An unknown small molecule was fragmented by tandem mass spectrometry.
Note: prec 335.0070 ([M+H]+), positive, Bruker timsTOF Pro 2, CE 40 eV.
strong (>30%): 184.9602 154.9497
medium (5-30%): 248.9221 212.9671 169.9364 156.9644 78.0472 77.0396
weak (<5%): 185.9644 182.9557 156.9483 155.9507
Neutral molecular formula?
C11H15BrN2O3S
Present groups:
methoxy, primary amine, sulfonamide, benzene ring, pyrrolidine, aryl bromide
Tentative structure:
COc1cc(S(=O)(=O)N2CCC(N)C2)ccc1Br
